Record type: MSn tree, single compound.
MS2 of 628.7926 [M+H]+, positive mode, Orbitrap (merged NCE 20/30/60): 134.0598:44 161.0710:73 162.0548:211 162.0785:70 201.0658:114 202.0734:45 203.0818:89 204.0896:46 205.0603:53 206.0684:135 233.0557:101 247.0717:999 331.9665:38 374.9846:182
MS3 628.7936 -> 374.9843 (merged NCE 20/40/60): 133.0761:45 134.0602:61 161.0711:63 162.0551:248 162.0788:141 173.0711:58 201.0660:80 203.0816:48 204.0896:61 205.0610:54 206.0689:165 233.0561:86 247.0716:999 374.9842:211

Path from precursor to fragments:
C12H12I3N2O4+ -(I2)-> C12H12IN2O4+
{"formula": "C12H11I3N2O4", "name": "Metrizoic acid", "smiles": "CC(=O)Nc1c(I)c(C(=O)O)c(I)c(N(C)C(C)=O)c1I"}
